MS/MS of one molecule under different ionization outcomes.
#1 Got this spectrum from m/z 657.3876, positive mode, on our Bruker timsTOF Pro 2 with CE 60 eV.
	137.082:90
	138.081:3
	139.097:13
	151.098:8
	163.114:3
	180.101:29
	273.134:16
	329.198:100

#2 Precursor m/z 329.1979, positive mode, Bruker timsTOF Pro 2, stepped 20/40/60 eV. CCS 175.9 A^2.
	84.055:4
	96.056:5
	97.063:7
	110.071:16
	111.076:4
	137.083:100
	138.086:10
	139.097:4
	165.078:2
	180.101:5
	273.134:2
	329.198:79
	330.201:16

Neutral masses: 328.1902 from 657.3876 as [2M+H]+; 328.1906 from 329.1979 as [M+H]+.
Top-ranked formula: C18H24N4O2
Fragmentation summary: from the [M+H]+ precursor, 139.097 C6H11N4+, 137.083 C6H9N4+, 110.071 C5H8N3+, 96.056 C4H6N3+, 84.055 C3H6N3+
Compound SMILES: CCC(C)c1ccccc1OCC(=O)N1CCn2c(C)nnc2C1
